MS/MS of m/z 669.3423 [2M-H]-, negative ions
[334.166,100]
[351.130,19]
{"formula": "C19H21N5O", "instrument": "Bruker timsTOF Pro 2", "collision_energy": "20 eV", "ccs": "263.9"}
